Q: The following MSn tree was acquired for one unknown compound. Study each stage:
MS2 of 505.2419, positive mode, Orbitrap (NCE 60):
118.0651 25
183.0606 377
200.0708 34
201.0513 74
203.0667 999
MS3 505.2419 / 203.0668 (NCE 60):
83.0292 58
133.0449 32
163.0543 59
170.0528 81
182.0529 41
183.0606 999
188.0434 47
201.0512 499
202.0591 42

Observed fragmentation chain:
C29H31F2N4O2+, minus C16H22N4O2 gives C13H9F2+
- Precursor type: [M+H]+
- Suggest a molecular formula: C29H30F2N4O2
- In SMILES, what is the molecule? NC(CC(=O)N1CCN(C(c2ccc(F)cc2)c2ccc(F)cc2)CC1)C(=O)N1Cc2ccccc2C1
- Record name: 1G244
